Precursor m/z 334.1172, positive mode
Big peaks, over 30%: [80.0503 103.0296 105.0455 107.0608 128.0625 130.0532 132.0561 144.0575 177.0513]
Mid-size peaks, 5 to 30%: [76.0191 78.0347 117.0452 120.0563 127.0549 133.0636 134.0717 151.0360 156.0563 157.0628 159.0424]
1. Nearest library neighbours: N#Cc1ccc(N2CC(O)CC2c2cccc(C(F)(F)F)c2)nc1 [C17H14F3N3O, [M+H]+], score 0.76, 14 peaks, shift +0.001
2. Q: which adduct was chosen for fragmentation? [M+H]+
3. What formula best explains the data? C17H14F3N3O
4. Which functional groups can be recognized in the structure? alcohol, nitrile, benzene ring, pyridine, pyrrolidine, trifluoromethyl
5. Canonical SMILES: N#Cc1cccnc1N1CC(O)CC1c1cccc(C(F)(F)F)c1
6. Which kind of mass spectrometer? Bruker timsTOF Pro 2
7. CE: 60 eV
8. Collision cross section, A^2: 172.9
